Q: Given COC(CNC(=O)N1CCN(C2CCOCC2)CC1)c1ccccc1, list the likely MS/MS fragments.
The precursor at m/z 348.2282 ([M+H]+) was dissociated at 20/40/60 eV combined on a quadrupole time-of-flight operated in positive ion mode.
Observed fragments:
| Mass | relative abundance | label |
| :--- | :--- | :--- |
| 171.150 | 100 | C9H19N2O+ |
| 99.092 | 8 | C5H11N2+ |
| 87.092 | 7 | C4H11N2+ |
| 316.203 | 6 | C18H26N3O2+ |
| 197.129 | 4 | C10H17N2O2+ |
| 153.103 | 3 | C8H13N2O+ |
Collision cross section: 182.2
